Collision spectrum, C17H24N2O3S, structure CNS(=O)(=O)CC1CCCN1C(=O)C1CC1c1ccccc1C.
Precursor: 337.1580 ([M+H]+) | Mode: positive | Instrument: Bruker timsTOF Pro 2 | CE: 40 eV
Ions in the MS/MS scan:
Mass | Height [%]
70.0653 | 10
84.0803 | 25
91.0518 | 5
91.0547 | 18
115.0538 | 16
131.0857 | 94
136.0738 | 3
141.0712 | 100
142.0696 | 4
144.0572 | 69
148.0426 | 11
150.0399 | 4
159.0060 | 4
159.0805 | 86
179.0843 | 4
179.0869 | 3
228.0606 | 3
228.0665 | 3
242.1583 | 8
